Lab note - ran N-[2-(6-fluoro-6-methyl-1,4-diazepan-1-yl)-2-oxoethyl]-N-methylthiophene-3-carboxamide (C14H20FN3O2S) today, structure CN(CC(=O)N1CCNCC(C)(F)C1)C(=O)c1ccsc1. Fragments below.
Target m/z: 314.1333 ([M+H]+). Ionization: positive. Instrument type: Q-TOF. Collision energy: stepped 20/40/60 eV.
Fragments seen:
82.996 : 4, 110.991 : 100, 154.033 : 19, 182.029 : 76 <C8H8NO2S+>
Collision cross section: 169.6
